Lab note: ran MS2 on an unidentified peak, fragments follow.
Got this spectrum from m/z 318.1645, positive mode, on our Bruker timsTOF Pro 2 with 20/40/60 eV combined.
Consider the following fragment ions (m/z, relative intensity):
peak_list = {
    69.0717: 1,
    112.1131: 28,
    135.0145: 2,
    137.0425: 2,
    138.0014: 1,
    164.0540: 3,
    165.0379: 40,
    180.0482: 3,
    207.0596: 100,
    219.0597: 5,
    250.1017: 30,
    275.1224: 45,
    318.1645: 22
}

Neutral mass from [M+H]+: 318.1645 - 1.0073 = 317.1572 Da.
How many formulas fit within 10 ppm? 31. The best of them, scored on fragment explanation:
C9H25ClFN7S +2.4 ppm, 96%
C17H23N3OS +3.3 ppm, 100%
C10H20FN9S +8.1 ppm, 82%
Highest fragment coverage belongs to C17H23N3OS, which deviates by +3.3 ppm and has RDBE 8.
How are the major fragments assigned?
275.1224 C15H19N2OS+, loss of C2H5N
250.1017 C12H16N3OS+, loss of C5H8
219.0597 C11H11N2OS+, loss of C6H13N
207.0596 C10H11N2OS+, loss of C7H13N
112.1131 C7H14N+, loss of C10H10N2OS
Structural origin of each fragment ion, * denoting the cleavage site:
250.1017 *N(C)Cc1nnc(-c2cc3c(s2)CCCC3)o1
219.0597 *Cc1nnc(-c2cc3c(s2)CCCC3)o1
207.0596 *c1nnc(-c2cc3c(s2)CCCC3)o1
112.1131 *CN(C)C(C)C1CC1
Record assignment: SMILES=CC(C1CC1)N(C)Cc1nnc(-c2cc3c(s2)CCCC3)o1; formula=C17H23N3OS
